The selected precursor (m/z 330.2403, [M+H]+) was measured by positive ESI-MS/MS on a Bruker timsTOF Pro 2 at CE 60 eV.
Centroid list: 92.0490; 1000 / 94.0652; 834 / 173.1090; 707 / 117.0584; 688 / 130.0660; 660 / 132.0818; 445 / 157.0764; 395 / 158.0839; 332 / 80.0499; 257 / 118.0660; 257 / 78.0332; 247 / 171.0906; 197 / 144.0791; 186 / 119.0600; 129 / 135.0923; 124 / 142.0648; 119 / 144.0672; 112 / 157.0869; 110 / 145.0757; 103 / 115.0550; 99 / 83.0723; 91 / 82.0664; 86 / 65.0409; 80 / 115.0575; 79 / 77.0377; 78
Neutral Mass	329.2328
Formula	C17H27N7
Rdbe	8
Smiles	CCCn1nnnc1CN(C)CC1CCN(C)C1c1cccnc1
